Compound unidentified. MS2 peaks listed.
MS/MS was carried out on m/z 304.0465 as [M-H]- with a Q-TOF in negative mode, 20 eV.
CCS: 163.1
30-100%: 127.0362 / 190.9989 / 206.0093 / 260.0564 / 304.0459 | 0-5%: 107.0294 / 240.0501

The [M-H]- assignment implies a neutral mass of 304.0465 + 1.0073 = 305.0538 Da.
Accurate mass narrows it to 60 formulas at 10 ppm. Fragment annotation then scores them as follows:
C9H8N9O2P -0.3 ppm, 99%
C10H7F4N5O2 +0.6 ppm, 100%
C11H11F3N3O2P -1.1 ppm, 100%
C12H13F2NO4S +1.4 ppm, 100%
C8H12F4N3O3P -4.8 ppm, 100%
Tie-break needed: C12H13F2NO4S = C10H7F4N5O2 on fragment coverage. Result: C12H13F2NO4S (+1.4 ppm, RDBE 6).
Diagnostic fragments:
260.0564 C11H12F2NO2S-, loss of carbon dioxide (CO2)
206.0093 C7H6F2NO2S-, loss of C5H6O2
190.9989 C7H5F2O2S-, loss of C5H7NO2
127.0362 C7H5F2-, loss of C5H7NO4S
Bond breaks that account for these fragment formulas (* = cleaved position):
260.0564 *C1CC(NS(=O)(=O)c2cc(F)c(C)cc2F)C1
206.0093 *NS(=O)(=O)c1cc(F)c(C)cc1F
190.9989 *S(=O)(=O)c1cc(F)c(C)cc1F
127.0362 *c1cc(F)c(C)cc1F
Structure: c1c(C)c(F)cc(S(=O)(=O)NC2CC(C(=O)O)C2)c1F (C12H13F2NO4S).
